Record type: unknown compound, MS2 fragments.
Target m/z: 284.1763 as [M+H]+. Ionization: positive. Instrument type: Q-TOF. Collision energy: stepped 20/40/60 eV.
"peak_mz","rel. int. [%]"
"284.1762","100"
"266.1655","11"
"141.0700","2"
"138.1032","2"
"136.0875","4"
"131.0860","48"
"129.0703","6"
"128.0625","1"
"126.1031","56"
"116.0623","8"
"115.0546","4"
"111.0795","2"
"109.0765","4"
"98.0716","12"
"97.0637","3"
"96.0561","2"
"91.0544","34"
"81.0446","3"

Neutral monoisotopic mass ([M+H]+): 284.1763 - 1.0073 = 283.1690 Da
Formula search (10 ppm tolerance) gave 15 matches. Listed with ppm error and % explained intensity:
C17H21N3O +2.0 ppm, 100%
C14H22FN3O2 -2.1 ppm, 94%
C10H18FN9 +7.4 ppm, 95%
Checked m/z 266.1655 again - fits C17H20N3+ under C17H21N3O, nothing fits under C10H18FN9.
best_formula=C17H21N3O ppm_error=+2.0 rdbe=9
Assigned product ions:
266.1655 C17H20N3+, loss of water (H2O)
136.0875 C7H10N3+, loss of C10H12O
131.0860 C10H11+, loss of C7H11N3O
129.0703 C10H9+, loss of C7H13N3O
126.1031 C6H12N3+, loss of C11H10O
116.0623 C9H8+, loss of C8H14N3O
115.0546 C9H7+, loss of C8H15N3O
98.0716 C4H8N3+, loss of C13H14O
91.0544 C7H7+, loss of C10H15N3O; benzyl/tropylium
The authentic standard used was N-(3-ethyl-4-methyl-1H-pyrazol-5-yl)-1,2,3,4-tetrahydronaphthalene-2-carboxamide, C17H21N3O, SMILES CCc1n[nH]c(NC(=O)C2CCc3ccccc3C2)c1C.
